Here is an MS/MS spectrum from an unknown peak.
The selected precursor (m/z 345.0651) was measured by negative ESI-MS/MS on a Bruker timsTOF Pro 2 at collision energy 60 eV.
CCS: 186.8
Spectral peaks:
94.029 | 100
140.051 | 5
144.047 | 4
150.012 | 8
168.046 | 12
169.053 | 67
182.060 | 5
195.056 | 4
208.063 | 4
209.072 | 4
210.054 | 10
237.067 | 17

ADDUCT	[M-H]-
PRECURSOR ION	C17H14ClN2O4-
FRAGMENTS	237.067 C14H9N2O2-, 168.046 C11H6NO-, 94.029 C5H4NO-
FORMULA	C17H15ClN2O4
RDBE	11
GROUPS	carboxylic acid, amide, benzene ring, pyridine, pyrrolidine, aryl chloride
SMILES	O=C(O)C1CCCN1C(=O)c1ccc(Oc2ccncc2)c(Cl)c1
